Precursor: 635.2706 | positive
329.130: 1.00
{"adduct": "[2M+Na]+", "neutral_mass": "306.1402", "formula": "C16H22N2O2S", "instrument": "Bruker timsTOF Pro 2", "collision_energy": "20 eV", "ccs": "257.1"}
